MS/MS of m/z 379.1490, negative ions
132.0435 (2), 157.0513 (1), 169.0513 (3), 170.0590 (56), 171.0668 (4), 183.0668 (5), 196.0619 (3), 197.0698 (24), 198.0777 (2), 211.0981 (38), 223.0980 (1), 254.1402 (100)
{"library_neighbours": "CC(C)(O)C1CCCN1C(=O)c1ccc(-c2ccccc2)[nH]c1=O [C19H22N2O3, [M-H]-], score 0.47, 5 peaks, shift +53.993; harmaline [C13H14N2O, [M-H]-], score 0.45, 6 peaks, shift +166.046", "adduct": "[M-H]-", "formula": "C17H19F3N6O", "fragments": "254.1402 C14H16N5-, 211.0981 C12H11N4-, 197.0698 C10H7N5-, 183.0668 C10H7N4-, 170.0590 C9H6N4-", "name": "Upadacitinib", "smiles": "O=C(NCC(F)(F)F)N1CC(CC)C(c2cnc3cnc4[nH]ccc4n23)C1", "instrument": "Orbitrap ID-X", "collision_energy": "60% (normalized)"}
